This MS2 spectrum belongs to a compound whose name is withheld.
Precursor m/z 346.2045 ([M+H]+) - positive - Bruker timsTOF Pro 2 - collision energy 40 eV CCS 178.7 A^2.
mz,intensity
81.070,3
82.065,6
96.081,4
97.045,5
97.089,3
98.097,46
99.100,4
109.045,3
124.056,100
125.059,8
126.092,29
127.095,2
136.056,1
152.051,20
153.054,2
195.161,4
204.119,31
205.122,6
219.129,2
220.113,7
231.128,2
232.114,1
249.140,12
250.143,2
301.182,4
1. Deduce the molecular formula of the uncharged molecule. C18H24FN5O
2. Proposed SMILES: Cc1nc(C)n(CC2CCCCN2C(C(N)=O)c2ccc(F)cc2)n1
